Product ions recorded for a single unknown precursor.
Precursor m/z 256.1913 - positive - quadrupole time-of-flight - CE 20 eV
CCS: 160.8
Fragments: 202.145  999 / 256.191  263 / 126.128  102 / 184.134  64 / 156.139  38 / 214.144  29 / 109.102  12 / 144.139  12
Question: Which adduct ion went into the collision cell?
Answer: [M+H]+
Question: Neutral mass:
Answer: 255.1834
Question: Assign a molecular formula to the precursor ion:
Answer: C14H26NO3+
Question: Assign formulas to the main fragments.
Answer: 202.145 C10H20NO3+; 184.134 C10H18NO2+; 156.139 C9H18NO+; 126.128 C8H16N+
Question: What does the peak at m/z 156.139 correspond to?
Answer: C9H18NO+
Question: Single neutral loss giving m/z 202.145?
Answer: C4H6
Question: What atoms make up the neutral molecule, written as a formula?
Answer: C14H25NO3
Question: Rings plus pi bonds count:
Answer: 3
Question: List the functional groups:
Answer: amide, alcohol, pyrrolidine
Question: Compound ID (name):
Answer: 2-(cyclopropylmethoxy)-1-[3-(hydroxymethyl)-3-(propan-2-yl)pyrrolidin-1-yl]ethan-1-one
Question: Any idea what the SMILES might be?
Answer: C(OCC1CC1)C(=O)N1CCC(CO)(C(C)C)C1
